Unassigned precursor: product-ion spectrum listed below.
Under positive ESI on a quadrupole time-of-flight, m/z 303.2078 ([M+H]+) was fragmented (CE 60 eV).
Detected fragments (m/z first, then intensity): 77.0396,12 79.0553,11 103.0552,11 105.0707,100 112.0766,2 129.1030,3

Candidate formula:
C18H26N2O2
Which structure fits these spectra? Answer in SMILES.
CCC(Cc1cccc(C)c1)C(=O)N1CCOC2CNCC21
